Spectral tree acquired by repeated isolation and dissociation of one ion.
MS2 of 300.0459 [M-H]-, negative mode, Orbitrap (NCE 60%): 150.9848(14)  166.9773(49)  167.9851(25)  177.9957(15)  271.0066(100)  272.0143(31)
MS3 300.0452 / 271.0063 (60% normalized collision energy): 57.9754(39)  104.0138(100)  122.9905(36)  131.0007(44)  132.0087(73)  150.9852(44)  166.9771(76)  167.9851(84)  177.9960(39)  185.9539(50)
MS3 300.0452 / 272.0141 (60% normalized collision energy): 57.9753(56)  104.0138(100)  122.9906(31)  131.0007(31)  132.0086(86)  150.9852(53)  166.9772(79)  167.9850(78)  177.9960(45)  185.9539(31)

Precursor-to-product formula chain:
C13H15ClNO3S-, minus C2H5 gives C11H10ClNO3S-
C13H15ClNO3S-, minus C2H4 gives C11H11ClNO3S-
Formula: C13H16ClNO3S
Smiles: CCOc1cc(C(=S)N2CCOCC2)cc(Cl)c1O
